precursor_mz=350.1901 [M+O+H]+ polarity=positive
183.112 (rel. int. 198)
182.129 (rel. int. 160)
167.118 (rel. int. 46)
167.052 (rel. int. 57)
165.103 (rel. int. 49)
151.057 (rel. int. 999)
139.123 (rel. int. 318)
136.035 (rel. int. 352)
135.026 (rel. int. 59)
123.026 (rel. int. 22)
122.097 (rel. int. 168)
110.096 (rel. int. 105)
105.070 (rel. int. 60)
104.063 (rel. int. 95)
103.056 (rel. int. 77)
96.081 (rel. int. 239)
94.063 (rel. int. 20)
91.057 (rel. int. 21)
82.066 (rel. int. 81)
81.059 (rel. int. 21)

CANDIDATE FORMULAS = C18H27N3OS (+1.3 ppm), C20H28ClNO (+5.9 ppm), C14H27N3O6 (-6.2 ppm), C8H22F3N9O2 (+9.2 ppm), C15H28ClF4N (+9.8 ppm); 27 CHNOPSFCl formulas within 10 ppm
FORMULA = C18H27N3OS
SMILES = CSc1ccc(C(C)NC(=O)N2CCC3CCN(C)CC32)cc1
NAME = 6-methyl-N-[(1R)-1-[4-(methylsulfanyl)phenyl]ethyl]-octahydro-1H-pyrrolo[2,3-c]pyridine-1-carboxamide
INSTRUMENT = Bruker timsTOF Pro 2
COLLISION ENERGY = 40 eV
CCS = 189.8
